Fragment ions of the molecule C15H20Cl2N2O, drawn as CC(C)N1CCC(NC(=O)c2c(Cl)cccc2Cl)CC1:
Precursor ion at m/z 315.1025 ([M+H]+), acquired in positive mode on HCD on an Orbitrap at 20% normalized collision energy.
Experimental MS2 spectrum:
84.080, 40; 126.127, 230; 256.029, 28; 315.103, 999
